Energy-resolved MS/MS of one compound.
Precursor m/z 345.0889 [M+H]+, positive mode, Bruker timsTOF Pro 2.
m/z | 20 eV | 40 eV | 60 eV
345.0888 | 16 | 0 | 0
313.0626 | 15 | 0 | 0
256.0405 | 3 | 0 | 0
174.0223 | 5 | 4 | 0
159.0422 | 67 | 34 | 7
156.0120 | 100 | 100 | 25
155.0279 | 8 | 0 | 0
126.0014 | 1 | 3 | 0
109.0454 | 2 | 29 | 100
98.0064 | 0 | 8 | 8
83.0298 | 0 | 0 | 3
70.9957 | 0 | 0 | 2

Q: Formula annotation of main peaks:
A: 313.0626 C14H12F3N2OS+; 159.0422 C8H6F3+; 156.0120 C6H6NO2S+
Q: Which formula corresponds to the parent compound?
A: C15H15F3N2O2S
Q: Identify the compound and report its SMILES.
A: COCc1nc(C(=O)N(C)C(c2ccccc2)C(F)(F)F)cs1
